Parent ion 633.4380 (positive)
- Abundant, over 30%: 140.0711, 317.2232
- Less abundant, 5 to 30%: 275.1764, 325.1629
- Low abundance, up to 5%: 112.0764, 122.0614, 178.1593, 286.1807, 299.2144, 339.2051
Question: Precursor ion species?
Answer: [2M+H]+
Question: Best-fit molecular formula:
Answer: C19H28N2O2
Question: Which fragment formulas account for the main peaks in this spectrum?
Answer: 317.2232 C19H29N2O2+, 275.1764 C16H23N2O2+, 140.0711 C7H10NO2+
Question: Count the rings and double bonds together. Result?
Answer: 7
Question: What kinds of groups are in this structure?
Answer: amide; lactam; benzene ring
Question: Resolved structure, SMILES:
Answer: CC(C)c1cccc(C(C)C)c1NC(=O)C1CCN(C)C(=O)C1
Question: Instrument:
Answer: Bruker timsTOF Pro 2
Question: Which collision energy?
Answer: stepped 20/40/60 eV
Question: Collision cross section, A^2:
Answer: 247.7
